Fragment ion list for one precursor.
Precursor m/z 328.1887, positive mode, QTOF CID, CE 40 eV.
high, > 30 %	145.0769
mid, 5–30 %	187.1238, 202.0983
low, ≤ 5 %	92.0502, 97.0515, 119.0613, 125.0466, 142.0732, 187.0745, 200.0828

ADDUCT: [M+H]+
FORMULA: C16H21N7O
SMILES: c12ccccc1n(C(C)C)c(C(C)NC(=O)Cn1cnc(N)n1)n2
